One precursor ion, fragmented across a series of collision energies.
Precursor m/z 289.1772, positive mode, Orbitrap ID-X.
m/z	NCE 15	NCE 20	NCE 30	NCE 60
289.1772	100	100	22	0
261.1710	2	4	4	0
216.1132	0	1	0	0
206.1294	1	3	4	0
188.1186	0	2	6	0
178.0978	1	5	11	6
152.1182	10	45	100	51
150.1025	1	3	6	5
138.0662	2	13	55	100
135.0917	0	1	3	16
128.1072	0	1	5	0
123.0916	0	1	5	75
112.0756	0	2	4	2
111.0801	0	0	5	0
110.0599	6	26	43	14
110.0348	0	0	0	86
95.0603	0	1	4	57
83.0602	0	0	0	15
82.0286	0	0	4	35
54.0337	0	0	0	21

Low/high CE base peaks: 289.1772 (C14H21N6O+) / 138.0662 (C6H8N3O+).
Question: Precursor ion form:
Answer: [M+H]+
Question: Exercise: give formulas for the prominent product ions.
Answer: 178.0978 C9H12N3O+; 152.1182 C8H14N3+; 138.0662 C6H8N3O+; 135.0917 C8H11N2+; 123.0916 C7H11N2+; 110.0599 C6H8NO+; 110.0348 C4H4N3O+; 95.0603 C5H7N2+
Question: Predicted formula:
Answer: C14H20N6O
Question: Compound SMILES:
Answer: c1c[nH]c(C2CCCN(C(=O)Cc3cn(CC)nn3)C2)n1
